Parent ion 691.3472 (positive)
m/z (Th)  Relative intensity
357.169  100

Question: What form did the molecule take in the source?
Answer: [2M+Na]+
Question: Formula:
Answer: C20H22N4O
Question: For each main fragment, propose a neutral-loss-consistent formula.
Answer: 357.169 C20H22N4NaO+
Question: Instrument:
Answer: Bruker timsTOF Pro 2
Question: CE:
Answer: stepped 20/40/60 eV
Question: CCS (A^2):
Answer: 267.6
